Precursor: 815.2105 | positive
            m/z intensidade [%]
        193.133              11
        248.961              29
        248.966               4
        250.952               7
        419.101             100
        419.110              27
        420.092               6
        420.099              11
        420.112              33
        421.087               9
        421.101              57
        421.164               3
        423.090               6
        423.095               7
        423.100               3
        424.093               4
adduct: [2M+Na]+
neutral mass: 396.1120
formula: C18H22Cl2N4O2
precursor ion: C36H44Cl4N8NaO4+
fragments: 419.101 C18H22Cl2N4NaO2+; 193.133 C11H17N2O+
smiles: O=C(Cc1cn2cc(Cl)cc(Cl)c2n1)N1CCNCCC12CCOCC2
instrument: Bruker timsTOF Pro 2
collision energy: 60 eV
ccs: 275.9
